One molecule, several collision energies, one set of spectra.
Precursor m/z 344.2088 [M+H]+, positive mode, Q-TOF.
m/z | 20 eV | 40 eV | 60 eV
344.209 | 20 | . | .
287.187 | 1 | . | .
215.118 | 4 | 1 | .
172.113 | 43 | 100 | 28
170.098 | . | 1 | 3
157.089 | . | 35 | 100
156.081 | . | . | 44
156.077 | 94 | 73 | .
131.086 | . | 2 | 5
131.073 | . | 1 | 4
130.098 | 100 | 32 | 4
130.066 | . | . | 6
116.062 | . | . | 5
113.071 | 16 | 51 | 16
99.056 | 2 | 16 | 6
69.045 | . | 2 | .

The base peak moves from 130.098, C5H12N3O+, at the lowest energy to 157.089, C11H11N+, at the highest.
1. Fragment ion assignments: 172.113 C12H14N+, 157.089 C11H11N+, 156.081 C11H10N+, 156.077 C6H10N3O2+, 130.098 C5H12N3O+, 113.071 C5H9N2O+, 99.056 C4H7N2O+
2. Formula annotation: C18H25N5O2
3. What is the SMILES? CNC(=O)NC1CN(C(=O)NCCc2cn(C)c3cc(C)ccc23)C1
